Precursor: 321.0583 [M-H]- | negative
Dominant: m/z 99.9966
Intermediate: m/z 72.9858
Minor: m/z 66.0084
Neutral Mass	322.0655
Formula	C14H15ClN4OS
Smiles	O=C(Nc1nncs1)NC(c1ccc(Cl)cc1)C1CCC1
Instrument	Bruker timsTOF Pro 2
Collision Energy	40 eV
Ccs	260.4
